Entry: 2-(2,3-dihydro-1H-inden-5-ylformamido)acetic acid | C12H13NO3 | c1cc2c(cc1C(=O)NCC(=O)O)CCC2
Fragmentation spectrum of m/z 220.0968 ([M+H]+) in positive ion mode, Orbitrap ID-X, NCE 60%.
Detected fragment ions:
91.0545 43 C7H7+
115.0546 100 C9H7+
116.0624 5 C9H8+
117.0703 15 C9H9+
135.0810 46
145.0653 52 C10H9O+
